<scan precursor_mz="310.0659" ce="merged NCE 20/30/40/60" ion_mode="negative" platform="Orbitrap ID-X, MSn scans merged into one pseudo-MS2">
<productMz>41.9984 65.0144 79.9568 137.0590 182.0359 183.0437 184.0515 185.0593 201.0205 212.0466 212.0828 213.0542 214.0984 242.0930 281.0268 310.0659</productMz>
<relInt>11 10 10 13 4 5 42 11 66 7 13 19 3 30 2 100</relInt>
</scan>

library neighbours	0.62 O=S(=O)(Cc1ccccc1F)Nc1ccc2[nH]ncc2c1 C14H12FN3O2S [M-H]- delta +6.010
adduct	[M-H]-
neutral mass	311.0740
formula	C13H14FN3O3S
smiles	CCOc1ncc(NS(=O)(=O)Cc2ccccc2F)cn1
